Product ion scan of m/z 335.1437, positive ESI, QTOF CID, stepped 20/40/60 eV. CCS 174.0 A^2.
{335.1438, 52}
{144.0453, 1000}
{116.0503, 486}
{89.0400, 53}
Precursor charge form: [M+H]+
Which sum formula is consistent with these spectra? C17H22N2O3S
Identity: N-(2-methanesulfonylcyclohexyl)-N-methyl-1H-indole-7-carboxamide
SMILES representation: CN(C(=O)c1cccc2cc[nH]c12)C1CCCCC1S(C)(=O)=O
